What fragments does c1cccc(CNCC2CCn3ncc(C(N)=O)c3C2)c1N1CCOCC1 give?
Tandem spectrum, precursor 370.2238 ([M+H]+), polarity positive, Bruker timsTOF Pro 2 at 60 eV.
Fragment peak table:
(118.0656 100) "C8H8N+"
(148.1129 73) "C10H14N+"
(146.0970 71) "C10H12N+"
(176.1080 51) "C11H14NO+"
(120.0813 48) "C8H10N+"
(131.0732 39) "C9H9N+"
(91.0545 37) "C7H7+"
(117.0579 28) "C8H7N+"
